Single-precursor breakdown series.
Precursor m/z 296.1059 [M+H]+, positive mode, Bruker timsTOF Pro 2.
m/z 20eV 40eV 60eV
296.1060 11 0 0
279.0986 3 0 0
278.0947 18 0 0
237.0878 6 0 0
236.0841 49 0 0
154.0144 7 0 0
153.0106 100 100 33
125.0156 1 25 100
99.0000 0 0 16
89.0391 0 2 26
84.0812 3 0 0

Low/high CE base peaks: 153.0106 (C8H6ClO+) / 125.0156 (C7H6Cl+).
Main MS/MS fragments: 278.0947 C15H17ClNO2+; 236.0841 C13H15ClNO+; 153.0106 C8H6ClO+; 125.0156 C7H6Cl+; 89.0391 C7H5+. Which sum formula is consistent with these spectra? C15H18ClNO3. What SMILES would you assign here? Cc1cccc(C(=O)N2CCCCC2CC(=O)O)c1Cl. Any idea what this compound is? 2-[1-(2-chloro-3-methylbenzoyl)piperidin-2-yl]acetic acid.
